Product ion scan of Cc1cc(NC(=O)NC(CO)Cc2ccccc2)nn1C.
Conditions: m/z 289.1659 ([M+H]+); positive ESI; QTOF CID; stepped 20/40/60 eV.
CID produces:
65.0388   2
69.0447   2 C3H5N2+
91.0545   100 C7H7+
95.0608   3 C5H7N2+
97.0636   5
105.0704   8 C8H9+
110.0717   8 C5H8N3+
112.0874   42 C5H10N3+
115.0546   6 C9H7+
117.0703   44 C9H9+
134.0970   6 C9H12N+
138.0669   64 C6H8N3O+
152.1078   50 C9H14NO+
155.0931   3 C6H11N4O+
156.0771   8
271.1558   3 C15H19N4O+
289.1667   20 C15H21N4O2+
Ion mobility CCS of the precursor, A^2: 170.4
